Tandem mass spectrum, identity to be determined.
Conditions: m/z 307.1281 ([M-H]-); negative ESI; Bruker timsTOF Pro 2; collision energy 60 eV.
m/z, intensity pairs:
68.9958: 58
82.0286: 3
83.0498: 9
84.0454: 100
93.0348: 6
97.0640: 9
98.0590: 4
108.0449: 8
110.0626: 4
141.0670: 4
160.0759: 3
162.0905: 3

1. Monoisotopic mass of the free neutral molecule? 308.1348
2. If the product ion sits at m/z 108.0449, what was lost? C7H12F3NO2
3. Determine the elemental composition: C13H19F3N2O3
4. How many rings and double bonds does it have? 4
5. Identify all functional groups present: amide, alcohol, trifluoromethyl
6. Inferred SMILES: CNC(=O)C1(C(=O)N2CCCC(O)(C(F)(F)F)CC2)CC1
7. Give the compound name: 1-[4-hydroxy-4-(trifluoromethyl)azepane-1-carbonyl]-N-methylcyclopropane-1-carboxamide
